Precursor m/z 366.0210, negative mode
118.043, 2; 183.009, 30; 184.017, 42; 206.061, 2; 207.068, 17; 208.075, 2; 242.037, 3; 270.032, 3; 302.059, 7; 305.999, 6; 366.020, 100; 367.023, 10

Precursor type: [M-H]-. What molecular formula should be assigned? C16H14ClNO5S. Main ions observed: 305.999 C14H9ClNO3S-, 184.017 C8H7ClNO2-. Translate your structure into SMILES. c1cc(S(=O)(=O)Nc2ccc(Cl)c(C(=O)OC)c2)cc2c1OCC2. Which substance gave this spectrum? methyl 2-chloro-5-(2,3-dihydro-1-benzofuran-5-sulfonamido)benzoate. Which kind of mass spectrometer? Bruker timsTOF Pro 2. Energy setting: 40 eV. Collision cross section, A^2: 184.1.
